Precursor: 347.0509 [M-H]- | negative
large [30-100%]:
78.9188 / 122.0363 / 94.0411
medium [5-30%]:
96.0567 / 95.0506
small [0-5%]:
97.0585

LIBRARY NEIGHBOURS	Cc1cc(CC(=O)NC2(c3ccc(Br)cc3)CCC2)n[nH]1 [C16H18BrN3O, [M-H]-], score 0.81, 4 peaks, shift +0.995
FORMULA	C15H17BrN4O
DIAGNOSTIC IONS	78.9188 = bromide
RDBE	9
SMILES	Cc1n[nH]c(CC(=O)N2CC(Cc3ccc(Br)cc3)C2)n1
INSTRUMENT	Bruker timsTOF Pro 2
COLLISION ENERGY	60 eV
CCS	174.7
